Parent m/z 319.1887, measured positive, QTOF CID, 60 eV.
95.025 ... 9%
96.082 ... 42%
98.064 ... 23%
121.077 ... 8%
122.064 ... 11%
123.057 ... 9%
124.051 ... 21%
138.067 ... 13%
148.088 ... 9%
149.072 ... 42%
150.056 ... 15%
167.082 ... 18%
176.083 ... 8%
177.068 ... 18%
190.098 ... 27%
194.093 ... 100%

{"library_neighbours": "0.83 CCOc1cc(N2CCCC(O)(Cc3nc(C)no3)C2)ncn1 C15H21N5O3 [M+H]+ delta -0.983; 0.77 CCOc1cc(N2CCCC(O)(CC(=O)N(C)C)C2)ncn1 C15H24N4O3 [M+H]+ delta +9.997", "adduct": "[M+H]+", "candidate_formulas": "C15H22N6O2 (+3.1 ppm), C16H27FO5 (-8.9 ppm), C17H31ClOS (+9.5 ppm), C20H22N4 (-9.5 ppm); 24 CHNOPSFCl formulas within 10 ppm", "formula": "C15H22N6O2", "smiles": "CCOc1cc(N2CCCC(O)(Cc3nncn3C)C2)ncn1"}
